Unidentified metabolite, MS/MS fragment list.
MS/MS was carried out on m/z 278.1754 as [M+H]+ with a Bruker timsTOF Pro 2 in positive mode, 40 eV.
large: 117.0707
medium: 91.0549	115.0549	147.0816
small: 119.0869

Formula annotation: C16H23NO3
2D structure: CC1COC(CO)CN1Cc1cccc2c1CCOC2
